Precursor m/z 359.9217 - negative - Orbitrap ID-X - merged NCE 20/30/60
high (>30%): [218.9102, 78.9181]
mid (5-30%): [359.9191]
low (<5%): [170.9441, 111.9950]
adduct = [M-H]-
formula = C11H9BrClN3O2S
groups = sulfonamide, benzene ring, pyridine, aryl chloride, aryl bromide
smiles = O=S(=O)(NNc1cccc(Cl)n1)c1ccc(Br)cc1
